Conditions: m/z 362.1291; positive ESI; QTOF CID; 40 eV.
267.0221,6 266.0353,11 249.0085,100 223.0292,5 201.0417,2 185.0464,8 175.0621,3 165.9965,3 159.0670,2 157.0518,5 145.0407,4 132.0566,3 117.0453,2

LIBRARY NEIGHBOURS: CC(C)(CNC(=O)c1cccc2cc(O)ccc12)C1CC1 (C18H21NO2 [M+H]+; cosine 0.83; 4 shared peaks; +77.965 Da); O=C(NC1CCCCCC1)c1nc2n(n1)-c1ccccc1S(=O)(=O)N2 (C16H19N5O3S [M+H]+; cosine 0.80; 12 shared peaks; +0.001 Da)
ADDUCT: [M+H]+
FORMULA: C16H19N5O3S
SMILES: C(=O)(NC1CCC(C)CC1)c1nc2n(n1)-c1ccccc1S(=O)(=O)N2
